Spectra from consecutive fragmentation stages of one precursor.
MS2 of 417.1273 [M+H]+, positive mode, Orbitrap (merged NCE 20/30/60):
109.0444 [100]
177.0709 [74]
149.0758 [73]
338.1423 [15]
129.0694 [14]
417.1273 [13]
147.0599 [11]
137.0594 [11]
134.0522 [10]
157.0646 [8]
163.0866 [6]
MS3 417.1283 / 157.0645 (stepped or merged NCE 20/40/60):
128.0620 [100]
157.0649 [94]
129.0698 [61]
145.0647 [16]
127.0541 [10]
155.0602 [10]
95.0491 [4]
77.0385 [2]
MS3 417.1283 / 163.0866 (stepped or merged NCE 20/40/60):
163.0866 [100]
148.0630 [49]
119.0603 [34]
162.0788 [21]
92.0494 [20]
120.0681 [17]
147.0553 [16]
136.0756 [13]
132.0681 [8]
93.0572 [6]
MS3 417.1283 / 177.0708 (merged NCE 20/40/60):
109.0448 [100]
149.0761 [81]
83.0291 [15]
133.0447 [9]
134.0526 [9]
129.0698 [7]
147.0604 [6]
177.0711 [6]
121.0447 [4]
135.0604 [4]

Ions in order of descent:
C21H22FN2O4S+, minus C12H11FO3S gives C9H11N2O+
Formula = C21H21FN2O4S
Smiles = COc1cc(Cc2noc(C3(Cc4ccccc4F)CC3)n2)ccc1S(C)(=O)=O
